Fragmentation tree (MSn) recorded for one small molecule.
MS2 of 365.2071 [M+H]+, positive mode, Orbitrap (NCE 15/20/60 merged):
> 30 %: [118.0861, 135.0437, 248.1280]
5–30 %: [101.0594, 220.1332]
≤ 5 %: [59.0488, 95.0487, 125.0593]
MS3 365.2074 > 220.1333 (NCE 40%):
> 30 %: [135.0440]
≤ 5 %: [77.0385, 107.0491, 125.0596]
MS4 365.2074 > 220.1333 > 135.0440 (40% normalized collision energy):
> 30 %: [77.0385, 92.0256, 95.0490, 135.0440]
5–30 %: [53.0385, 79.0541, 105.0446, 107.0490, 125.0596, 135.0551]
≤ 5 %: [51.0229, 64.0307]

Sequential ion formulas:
C19H29N2O5+ -(C6H11NO3)-> C13H18NO2+ -(C5H11N)-> C8H7O2+
1. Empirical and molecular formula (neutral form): C19H28N2O5
2. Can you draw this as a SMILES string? COC(=O)CCCNC(=O)C(CC(C)C)NC(=O)c1ccc(OC)cc1
